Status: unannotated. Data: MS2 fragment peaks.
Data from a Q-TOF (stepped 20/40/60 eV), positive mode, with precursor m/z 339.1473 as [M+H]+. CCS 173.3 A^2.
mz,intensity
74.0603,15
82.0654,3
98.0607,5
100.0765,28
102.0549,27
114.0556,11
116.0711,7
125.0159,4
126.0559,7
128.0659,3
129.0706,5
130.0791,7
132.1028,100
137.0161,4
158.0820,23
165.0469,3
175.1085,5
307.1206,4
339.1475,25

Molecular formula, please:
C17H23ClN2O3
Report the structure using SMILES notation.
COCC1CN(C(=O)NCC2(c3ccc(Cl)cc3)CC2)CCO1
